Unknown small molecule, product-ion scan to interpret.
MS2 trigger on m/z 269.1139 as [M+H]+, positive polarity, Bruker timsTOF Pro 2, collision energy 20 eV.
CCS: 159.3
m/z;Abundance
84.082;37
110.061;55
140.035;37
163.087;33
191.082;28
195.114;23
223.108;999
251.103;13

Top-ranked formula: C12H16N2O5. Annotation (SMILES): COCc1cc(C(=O)N2CCCCC2C(=O)O)no1. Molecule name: 1-[5-(methoxymethyl)-1,2-oxazole-3-carbonyl]piperidine-2-carboxylic acid.
